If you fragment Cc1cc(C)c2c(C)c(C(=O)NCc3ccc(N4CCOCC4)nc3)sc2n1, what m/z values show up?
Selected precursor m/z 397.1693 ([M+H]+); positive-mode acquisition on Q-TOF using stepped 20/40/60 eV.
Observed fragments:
No.	m/z	Relative	Ion
1	85.052	0.022
2	106.065	0.097
3	132.069	0.063	C8H8N2+
4	132.081	0.023	C9H10N+
5	133.076	0.082	C8H9N2+
6	134.084	0.030	C8H10N2+
7	144.081	0.023	C10H10N+
8	165.103	0.039	C9H13N2O+
9	176.054	0.120	C10H10NS+
10	177.103	0.727	C10H13N2O+
11	178.069	0.068	C10H12NS+
12	204.048	0.309	C11H10NOS+
13	206.047	0.020
14	221.075	0.147	C11H13N2OS+
15	233.074	0.029	C12H13N2OS+
16	353.144	0.053	C19H21N4OS+
17	397.170	1.000	C21H25N4O2S+
Ion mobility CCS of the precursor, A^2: 208.4
